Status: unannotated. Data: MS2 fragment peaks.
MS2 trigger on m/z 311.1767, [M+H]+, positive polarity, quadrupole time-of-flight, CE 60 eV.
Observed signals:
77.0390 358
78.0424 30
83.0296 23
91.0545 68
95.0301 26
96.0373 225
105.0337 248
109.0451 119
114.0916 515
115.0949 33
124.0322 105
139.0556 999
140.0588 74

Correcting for [M+H]+, the parent compound comes out at 311.1767 - 1.0073 = 310.1694 Da.
Candidates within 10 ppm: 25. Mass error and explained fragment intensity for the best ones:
C16H23FN2O3 +0.5 ppm, 99%
C19H22N2O2 +4.2 ppm, 85%
C12H19FN8O +9.2 ppm, 95%
Fragment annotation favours C16H23FN2O3, with a +0.5 ppm error and RDBE of 6.
The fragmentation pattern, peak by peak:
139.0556 C8H8FO+, loss of C8H16N2O2
124.0322 C7H5FO+, loss of C9H19N2O2
114.0916 C6H12NO+, loss of C10H12FNO2
109.0451 C7H6F+, loss of C9H18N2O3; fluorobenzyl
105.0337 C7H5O+, loss of C9H19FN2O2
96.0373 C6H5F+, loss of C10H19N2O3
77.0390 C6H5+, loss of C10H19FN2O3; phenyl
Portions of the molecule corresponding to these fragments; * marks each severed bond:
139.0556 *Cc1ccc(OC)c(F)c1
124.0322 *c1ccc(OC)c(F)c1
114.0916 *CN1CCOCC1C
109.0451 *Cc1ccc(*)c(F)c1
What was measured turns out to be COc1ccc(CN(C)C(=O)CN2CCOCC2C)cc1F, i.e. C16H23FN2O3.
